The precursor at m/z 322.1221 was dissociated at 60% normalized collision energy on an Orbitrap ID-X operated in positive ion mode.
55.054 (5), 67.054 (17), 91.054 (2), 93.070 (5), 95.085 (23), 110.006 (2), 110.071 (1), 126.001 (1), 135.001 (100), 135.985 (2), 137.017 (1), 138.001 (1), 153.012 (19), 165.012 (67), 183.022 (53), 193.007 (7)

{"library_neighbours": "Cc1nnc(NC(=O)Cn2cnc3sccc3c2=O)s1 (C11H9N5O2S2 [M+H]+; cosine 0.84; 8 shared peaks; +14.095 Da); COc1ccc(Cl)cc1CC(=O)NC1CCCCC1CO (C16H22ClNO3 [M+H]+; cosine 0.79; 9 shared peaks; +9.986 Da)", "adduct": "[M+H]+", "candidate_formulas": "C15H19N3O3S (+0.3 ppm), C11H22ClF2NO5 (-2.0 ppm), C18H15F4N (+2.4 ppm), C13H24NO4PS (-4.8 ppm); 27 CHNOPSFCl formulas within 5 ppm", "formula": "C15H19N3O3S", "precursor_ion": "C15H20N3O3S+", "smiles": "O=C(Cn1cnc2sccc2c1=O)NCC1(O)CCCCC1"}
